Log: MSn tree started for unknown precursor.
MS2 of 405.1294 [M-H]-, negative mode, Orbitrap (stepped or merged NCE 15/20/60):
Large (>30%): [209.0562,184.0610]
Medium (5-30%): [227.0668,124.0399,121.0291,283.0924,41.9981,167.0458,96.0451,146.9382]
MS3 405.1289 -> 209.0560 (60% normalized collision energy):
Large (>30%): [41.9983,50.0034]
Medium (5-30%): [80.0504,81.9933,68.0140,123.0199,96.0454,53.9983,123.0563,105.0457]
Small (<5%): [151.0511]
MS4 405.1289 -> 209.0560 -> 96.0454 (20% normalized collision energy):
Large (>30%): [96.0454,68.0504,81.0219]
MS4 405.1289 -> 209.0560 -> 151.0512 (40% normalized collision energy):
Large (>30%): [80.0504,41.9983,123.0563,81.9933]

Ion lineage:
C19H21N2O8- -(C10H12O4)-> C9H9N2O4- -(C4H3NO3)-> C5H6NO-
C19H21N2O8- -(C10H12O4)-> C9H9N2O4- -(C2H2O2)-> C7H7N2O2-
formula	C19H22N2O8
class	Benzoic acids and derivatives
name	Bicyclomycin benzoate
smiles	C=C1CCOC2(C(O)C(C)(O)COC(=O)c3ccccc3)NC(=O)C1(O)NC2=O
